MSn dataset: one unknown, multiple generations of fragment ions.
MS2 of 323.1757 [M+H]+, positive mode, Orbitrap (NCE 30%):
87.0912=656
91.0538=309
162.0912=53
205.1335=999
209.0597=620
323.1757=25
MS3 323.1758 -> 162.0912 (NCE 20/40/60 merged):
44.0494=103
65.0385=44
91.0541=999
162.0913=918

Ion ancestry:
C20H23N2O2+ -(C10H11NO)-> C10H12NO+
Question: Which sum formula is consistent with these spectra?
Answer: C20H22N2O2
Question: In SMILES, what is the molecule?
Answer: c1ccc(CC(=O)N2CCN(C(=O)Cc3ccccc3)CC2)cc1
Question: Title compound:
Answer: 1,4-bis(phenylacetyl)piperazine
